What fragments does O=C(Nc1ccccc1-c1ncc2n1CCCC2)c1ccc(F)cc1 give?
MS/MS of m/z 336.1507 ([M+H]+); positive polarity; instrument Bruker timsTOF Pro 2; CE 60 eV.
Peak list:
74.0156  6%; 75.0230  14%; 95.0300  100%; 123.0251  69%; 129.0583  4%; 274.0780  8%; 275.0857  10%; 276.0916  6%
Collision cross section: 179.9
